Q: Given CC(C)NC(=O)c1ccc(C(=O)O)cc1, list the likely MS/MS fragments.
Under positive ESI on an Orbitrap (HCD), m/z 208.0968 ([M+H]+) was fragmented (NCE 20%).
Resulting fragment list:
166.0499 <100>
208.0968 <60>
149.0233 <15>
123.0440 <7>
105.0335 <2>
79.0541 <2>
